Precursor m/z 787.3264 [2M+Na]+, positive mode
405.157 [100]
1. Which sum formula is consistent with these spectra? C17H26N4O4S
2. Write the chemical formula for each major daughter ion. 405.157 C17H26N4NaO4S+
3. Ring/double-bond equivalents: 7
4. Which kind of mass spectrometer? Bruker timsTOF Pro 2
5. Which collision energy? 20 eV
6. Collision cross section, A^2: 271.9
